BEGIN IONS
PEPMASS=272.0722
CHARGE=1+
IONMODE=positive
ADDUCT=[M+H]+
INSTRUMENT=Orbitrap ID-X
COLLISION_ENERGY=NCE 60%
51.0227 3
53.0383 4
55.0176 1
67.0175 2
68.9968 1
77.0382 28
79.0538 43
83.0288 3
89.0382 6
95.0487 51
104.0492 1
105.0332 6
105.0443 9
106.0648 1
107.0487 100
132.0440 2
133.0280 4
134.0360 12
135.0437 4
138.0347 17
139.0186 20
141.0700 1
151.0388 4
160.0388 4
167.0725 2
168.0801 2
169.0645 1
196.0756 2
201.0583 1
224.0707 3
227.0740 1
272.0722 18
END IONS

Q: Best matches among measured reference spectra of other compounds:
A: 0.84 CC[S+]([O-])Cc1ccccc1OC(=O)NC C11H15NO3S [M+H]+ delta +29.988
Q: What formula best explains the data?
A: C15H10FNO3
Q: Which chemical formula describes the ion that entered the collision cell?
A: C15H11FNO3+
Q: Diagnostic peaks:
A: 77.0382 = phenyl
Q: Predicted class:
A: Organoheterocyclic compounds > Azoles > Oxazoles
Q: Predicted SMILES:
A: C=Cc1cc(O)cc2nc(-c3ccc(O)c(F)c3)oc12
Q: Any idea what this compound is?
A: Prinaberel
